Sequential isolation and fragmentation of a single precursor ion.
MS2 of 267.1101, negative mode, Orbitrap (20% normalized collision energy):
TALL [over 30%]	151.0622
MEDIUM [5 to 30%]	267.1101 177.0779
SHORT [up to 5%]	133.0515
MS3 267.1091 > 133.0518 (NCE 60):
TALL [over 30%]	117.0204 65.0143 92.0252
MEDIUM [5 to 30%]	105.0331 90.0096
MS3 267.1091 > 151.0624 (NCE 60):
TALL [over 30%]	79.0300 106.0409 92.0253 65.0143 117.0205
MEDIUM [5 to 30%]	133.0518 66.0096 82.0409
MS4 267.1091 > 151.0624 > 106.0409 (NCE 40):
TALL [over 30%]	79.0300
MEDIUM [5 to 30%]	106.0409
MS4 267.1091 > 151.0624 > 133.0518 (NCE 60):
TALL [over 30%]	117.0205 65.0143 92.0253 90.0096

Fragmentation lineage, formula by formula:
C11H15N4O4- -(C5H10O4)-> C6H5N4-
C11H15N4O4- -(C5H8O3)-> C6H7N4O- -(CH3NO)-> C5H4N3-
C11H15N4O4- -(C5H8O3)-> C6H7N4O- -(H2O)-> C6H5N4-
1. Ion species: [M-H]-
2. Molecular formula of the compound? C11H16N4O4
3. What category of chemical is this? Organoheterocyclic compounds > Imidazodiazepines
4. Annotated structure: OCC1OC(n2cnc3c2NC=NCC3O)CC1O
5. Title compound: pentostatin
6. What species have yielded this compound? Streptomyces antibioticus, Aspergillus nidulans
